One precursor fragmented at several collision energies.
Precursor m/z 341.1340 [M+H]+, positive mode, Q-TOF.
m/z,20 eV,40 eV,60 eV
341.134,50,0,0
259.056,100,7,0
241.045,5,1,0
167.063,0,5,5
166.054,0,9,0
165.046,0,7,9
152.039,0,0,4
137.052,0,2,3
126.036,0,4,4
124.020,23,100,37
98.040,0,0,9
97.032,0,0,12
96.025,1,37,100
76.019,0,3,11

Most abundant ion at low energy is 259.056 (C10H12FN2O3S+); at high energy it is 96.025 (C5H3FN+).
fragments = 259.056 C10H12FN2O3S+, 124.020 C6H3FNO+, 96.025 C5H3FN+, 76.019 C5H2N+
formula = C16H21FN2O3S
smiles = C1CCC(N(C(=O)c2cncc(F)c2)C2CCS(=O)(=O)C2)CC1
